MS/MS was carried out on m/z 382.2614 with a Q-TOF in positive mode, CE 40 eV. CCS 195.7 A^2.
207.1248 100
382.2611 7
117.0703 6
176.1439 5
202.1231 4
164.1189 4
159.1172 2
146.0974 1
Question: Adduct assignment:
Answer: [M+H]+
Question: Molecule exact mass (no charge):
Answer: 381.2529
Question: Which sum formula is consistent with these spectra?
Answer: C22H31N5O
Question: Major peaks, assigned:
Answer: 207.1248 C10H15N4O+, 176.1439 C12H18N+, 117.0703 C9H9+
Question: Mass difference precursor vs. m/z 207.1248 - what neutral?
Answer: C12H17N
Question: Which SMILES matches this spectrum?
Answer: CC(C)c1nc2n(n1)CC(NC(=O)N1CCc3ccccc3C(C)(C)C1)CC2
